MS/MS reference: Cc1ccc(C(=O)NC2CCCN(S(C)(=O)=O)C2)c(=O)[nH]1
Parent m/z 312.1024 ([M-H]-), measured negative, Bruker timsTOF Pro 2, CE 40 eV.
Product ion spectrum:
{312.103, 7} C13H18N3O4S-
{234.125, 100} C12H16N3O2-
{232.110, 3} C12H14N3O2-
{177.067, 42} C9H9N2O2-
{151.052, 8} C7H7N2O2-
{133.040, 5} C7H5N2O-
{108.046, 35} C6H6NO-
{93.997, 16} CH4NO2S-
CCS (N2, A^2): 170.8
